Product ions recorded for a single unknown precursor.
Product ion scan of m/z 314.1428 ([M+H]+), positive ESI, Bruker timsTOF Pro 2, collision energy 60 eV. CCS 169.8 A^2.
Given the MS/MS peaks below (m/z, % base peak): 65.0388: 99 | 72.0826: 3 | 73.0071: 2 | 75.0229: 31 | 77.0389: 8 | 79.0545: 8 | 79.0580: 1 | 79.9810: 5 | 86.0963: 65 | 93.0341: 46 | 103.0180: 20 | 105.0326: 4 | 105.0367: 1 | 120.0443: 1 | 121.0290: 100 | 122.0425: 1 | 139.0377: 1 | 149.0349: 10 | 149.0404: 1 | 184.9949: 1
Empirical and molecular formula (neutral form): C15H23NO4S
Structural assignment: CC(C)CN(CC(C)C)S(=O)(=O)c1ccc(C(=O)O)cc1
